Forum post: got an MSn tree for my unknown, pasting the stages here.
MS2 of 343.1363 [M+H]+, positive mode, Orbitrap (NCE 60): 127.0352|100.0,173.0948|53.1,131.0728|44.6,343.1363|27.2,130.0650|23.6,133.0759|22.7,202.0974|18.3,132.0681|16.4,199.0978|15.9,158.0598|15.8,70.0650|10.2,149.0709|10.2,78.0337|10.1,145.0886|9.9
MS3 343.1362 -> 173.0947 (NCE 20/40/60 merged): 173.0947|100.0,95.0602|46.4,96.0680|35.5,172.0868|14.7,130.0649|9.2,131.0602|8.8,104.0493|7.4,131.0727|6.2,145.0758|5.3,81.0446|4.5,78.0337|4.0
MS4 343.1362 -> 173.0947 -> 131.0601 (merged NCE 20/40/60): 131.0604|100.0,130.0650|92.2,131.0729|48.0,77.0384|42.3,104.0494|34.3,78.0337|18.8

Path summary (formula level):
C18H17F2N4O+ -(C8H6F2NO)-> C10H11N3+ -(C2H4N)-> C8H7N2+
Q: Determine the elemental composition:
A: C18H16F2N4O
Q: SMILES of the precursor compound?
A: Cc1cc(C)n(-c2ccc(C(=O)NCc3cc(F)cc(F)c3)cn2)n1
Q: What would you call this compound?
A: N-[(3,5-DIFLUOROPHENYL)METHYL]-6-(3,5-DIMETHYL-1H-PYRAZOL-1-YL)PYRIDINE-3-CARBOXAMIDE
